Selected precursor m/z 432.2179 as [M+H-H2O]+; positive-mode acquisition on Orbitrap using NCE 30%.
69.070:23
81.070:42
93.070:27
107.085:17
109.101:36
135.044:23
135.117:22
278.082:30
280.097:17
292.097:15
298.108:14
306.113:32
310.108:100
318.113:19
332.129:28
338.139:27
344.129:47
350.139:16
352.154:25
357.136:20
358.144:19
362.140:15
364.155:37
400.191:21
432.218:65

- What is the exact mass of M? 449.2202
- Determine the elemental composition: C27H31NO5
- Assigned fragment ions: 344.129 C22H18NO3+, 310.108 C18H16NO4+, 81.070 C6H9+
- List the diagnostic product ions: 69.070 = prenyl cation
- Connectivity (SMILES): COc1ccc(C2(O)c3c(ccc4c3OC(C)(CCC=C(C)C)C=C4)NC(=O)C2OC)cc1
